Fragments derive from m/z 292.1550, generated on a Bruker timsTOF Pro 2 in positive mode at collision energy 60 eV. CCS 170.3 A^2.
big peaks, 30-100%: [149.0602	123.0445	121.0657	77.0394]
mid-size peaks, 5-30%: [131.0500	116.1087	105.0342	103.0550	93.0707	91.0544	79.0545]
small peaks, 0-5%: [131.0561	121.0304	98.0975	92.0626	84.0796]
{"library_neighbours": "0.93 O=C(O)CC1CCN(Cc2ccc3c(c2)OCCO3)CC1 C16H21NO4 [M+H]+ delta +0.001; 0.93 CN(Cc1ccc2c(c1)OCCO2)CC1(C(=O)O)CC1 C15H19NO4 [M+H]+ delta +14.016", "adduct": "[M+H]+", "formula": "C16H21NO4", "fragments": "149.0602 C9H9O2+; 123.0445 C7H7O2+; 121.0657 C8H9O+; 105.0342 C7H5O+; 77.0394 C6H5+", "diagnostic_ions": "91.0544 = benzyl/tropylium, 77.0394 = phenyl", "groups": "amide, alcohol, benzene ring, piperidine", "smiles": "O=C(Cc1ccc2c(c1)OCCO2)N1CCC(CO)CC1"}
